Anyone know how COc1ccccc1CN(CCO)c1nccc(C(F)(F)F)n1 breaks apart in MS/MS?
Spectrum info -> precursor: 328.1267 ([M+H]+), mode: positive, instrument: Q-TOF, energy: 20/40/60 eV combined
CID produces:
121.065:100[C8H9O+] 91.054:92[C7H7+] 93.070:8[C7H9+] 65.039:3[C5H5+] 220.070:3[C8H9F3N3O+] 190.059:3[C7H7F3N3+]
CCS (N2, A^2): 168.1
